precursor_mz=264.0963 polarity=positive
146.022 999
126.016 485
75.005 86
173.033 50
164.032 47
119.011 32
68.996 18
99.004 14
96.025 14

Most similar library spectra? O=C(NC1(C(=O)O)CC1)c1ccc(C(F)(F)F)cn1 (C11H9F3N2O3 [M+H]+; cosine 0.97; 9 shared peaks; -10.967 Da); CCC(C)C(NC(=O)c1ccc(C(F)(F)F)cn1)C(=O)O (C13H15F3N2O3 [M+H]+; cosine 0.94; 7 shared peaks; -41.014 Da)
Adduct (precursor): [M+H]+
Formulas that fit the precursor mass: C13H14FN3S (-0.8 ppm), C10H12F3N3O2 (+3.3 ppm), C9H17ClF3NO2 (-3.7 ppm), C13H11F2N3O (+7.6 ppm), C7H16F3N3O2S (-9.5 ppm); 17 CHNOPSFCl formulas within 10 ppm
Molecular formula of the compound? C10H12F3N3O2
Major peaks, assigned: 173.033 C7H4F3N2+, 146.022 C6H3F3N+, 126.016 C6H2F2N+
Write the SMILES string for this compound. NC(CO)CNC(=O)c1ccc(C(F)(F)F)cn1
Annotated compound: N-(2-amino-3-hydroxypropyl)-5-(trifluoromethyl)pyridine-2-carboxamide
Which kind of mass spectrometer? Bruker timsTOF Pro 2
Collision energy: 60 eV
